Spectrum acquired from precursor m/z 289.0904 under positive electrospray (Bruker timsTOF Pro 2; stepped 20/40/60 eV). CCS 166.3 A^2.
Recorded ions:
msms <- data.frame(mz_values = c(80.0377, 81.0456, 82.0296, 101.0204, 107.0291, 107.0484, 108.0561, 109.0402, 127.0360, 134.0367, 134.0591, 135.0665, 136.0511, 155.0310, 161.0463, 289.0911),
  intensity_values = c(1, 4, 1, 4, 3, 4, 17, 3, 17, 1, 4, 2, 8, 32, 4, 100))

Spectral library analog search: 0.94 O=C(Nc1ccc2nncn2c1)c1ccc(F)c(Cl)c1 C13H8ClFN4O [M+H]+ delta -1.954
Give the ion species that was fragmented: [M+H]+
Top-ranked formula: C14H10F2N4O
Best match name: 2,4-difluoro-5-methyl-N-{[1,2,4]triazolo[4,3-a]pyridin-6-yl}benzamide
Translate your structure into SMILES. Cc1cc(C(=O)Nc2ccc3nncn3c2)c(F)cc1F
